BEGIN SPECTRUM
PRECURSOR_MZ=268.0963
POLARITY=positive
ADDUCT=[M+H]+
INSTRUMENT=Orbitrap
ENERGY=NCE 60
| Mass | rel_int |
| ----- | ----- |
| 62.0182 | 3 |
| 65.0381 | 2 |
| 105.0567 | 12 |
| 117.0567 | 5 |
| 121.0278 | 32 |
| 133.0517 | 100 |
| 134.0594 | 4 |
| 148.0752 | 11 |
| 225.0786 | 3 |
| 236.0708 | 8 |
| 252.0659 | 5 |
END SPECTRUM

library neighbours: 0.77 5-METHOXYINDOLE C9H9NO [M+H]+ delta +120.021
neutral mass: 267.0895
candidate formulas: C8H14F5NO3 (-1.4 ppm), C16H13NO3 (-1.9 ppm), C7H15FN5O3P (-2.4 ppm), C11H13F4NO2 (+2.9 ppm), C11H22ClNS2 (+3.0 ppm); 13 CHNOPSFCl formulas within 5 ppm
formula: C16H13NO3
fragments: 105.0567 C7H7N+
class: Phenylpropanoids and polyketides > Flavonoids > O-methylated flavonoids
np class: Shikimates and Phenylpropanoids; Flavonoids
smiles: COc1cccc(-c2cc(=O)c3ccccc3o2)c1N
name: 2-(2-amino-3-methoxyphenyl)-4H-1-benzopyran-4-one
reported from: Pestalotiopsis neglecta
